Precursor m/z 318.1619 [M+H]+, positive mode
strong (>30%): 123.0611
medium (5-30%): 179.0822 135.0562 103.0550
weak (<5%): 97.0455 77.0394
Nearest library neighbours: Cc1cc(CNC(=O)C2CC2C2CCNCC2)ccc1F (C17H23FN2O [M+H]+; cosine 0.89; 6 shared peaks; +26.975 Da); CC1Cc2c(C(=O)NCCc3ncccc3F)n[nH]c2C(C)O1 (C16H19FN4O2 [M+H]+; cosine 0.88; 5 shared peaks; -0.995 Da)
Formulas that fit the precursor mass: C10H20FN9S (-0.1 ppm), C17H20FN3O2 (+2.1 ppm), C16H25ClFNO2 (-3.7 ppm), C11H22F3N3O4 (-5.1 ppm); 29 CHNOPSFCl formulas within 10 ppm
Formula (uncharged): C17H20FN3O2
Substructure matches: amide, benzene ring, pyrazole, aryl fluoride
Write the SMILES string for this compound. Cc1ccc(F)c(CNC(=O)c2n[nH]c3c2CC(C)OC3C)c1
Instrument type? Bruker timsTOF Pro 2
Collision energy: 40 eV
Collision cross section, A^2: 176.4
